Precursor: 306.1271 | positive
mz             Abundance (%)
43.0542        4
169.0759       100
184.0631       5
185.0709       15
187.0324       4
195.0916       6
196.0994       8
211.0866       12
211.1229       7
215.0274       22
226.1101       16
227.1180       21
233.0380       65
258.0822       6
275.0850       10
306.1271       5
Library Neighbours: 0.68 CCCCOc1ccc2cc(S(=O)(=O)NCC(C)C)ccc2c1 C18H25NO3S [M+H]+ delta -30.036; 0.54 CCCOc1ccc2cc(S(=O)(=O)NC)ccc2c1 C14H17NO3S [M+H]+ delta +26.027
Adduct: [M+H]+
Candidate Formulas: C15H19N3O2S (+0.1 ppm), C7H21ClFN7OS (-0.9 ppm), C10H20ClN7S (+2.9 ppm); 20 CHNOPSFCl formulas within 5 ppm
Formula: C15H19N3O2S
Fragments: 233.0380 C11H9N2O2S+; 215.0274 C11H7N2OS+; 169.0759 C11H9N2+
Class: Pyridines and derivatives / Pyridinesulfonamides
Smiles: CNS(=O)(=O)c1cccnc1Nc1cccc(C(C)C)c1
Instrument: Orbitrap ID-X
Collision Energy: 45% (normalized)
